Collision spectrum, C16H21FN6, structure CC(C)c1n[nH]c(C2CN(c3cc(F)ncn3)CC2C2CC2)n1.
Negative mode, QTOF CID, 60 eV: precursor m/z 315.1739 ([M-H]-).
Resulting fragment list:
> productMz: 80.051 int: 2 label: C5H6N-
> productMz: 108.058 int: 6 label: C5H6N3-
> productMz: 110.016 int: 5 label: C4HFN3-
> productMz: 112.032 int: 15 label: C4H3FN3-
> productMz: 123.081 int: 12
> productMz: 133.064 int: 4
> productMz: 149.095 int: 4
> productMz: 158.072 int: 8 label: C9H8N3-
> productMz: 174.104 int: 100 label: C10H12N3-
> productMz: 190.133 int: 3
> productMz: 299.142 int: 2 label: C15H16FN6-
CCS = 180.2
